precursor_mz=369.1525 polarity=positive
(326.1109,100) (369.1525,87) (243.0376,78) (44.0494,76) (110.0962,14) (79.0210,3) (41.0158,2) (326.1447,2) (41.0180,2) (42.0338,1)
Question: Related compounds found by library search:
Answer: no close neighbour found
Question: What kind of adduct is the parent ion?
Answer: [M+H]+
Question: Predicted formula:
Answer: C17H19F3N4O2
Question: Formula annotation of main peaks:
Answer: 326.1109 C15H15F3N3O2+, 243.0376 C10H6F3N2O2+, 110.0962 C7H12N+, 44.0494 C2H6N+
Question: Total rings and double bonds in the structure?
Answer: 9
Question: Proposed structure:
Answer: n1(CC(F)(F)F)c(=O)[nH]c2cc(C(=O)NCC3=CCN(C)CC3)ccc21
Question: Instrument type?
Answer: Orbitrap ID-X
Question: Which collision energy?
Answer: NCE 20%
